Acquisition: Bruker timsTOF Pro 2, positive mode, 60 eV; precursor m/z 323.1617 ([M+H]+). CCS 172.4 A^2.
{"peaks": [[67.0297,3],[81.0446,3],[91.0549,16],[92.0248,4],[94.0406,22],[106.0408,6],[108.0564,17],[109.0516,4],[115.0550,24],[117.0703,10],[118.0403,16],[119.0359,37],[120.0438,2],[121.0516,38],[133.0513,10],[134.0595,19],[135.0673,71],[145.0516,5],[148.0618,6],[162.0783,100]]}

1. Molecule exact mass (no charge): 322.1542
2. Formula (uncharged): C17H18N6O
3. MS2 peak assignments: 162.0783 C7H8N5+, 121.0516 C5H5N4+, 119.0359 C5H3N4+, 115.0550 C9H7+, 91.0549 C7H7+
4. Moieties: amide; benzene ring; imidazole; pyrimidine
5. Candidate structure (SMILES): CN(CC(=O)NCC1Cc2ccccc21)c1ncnc2nc[nH]c12
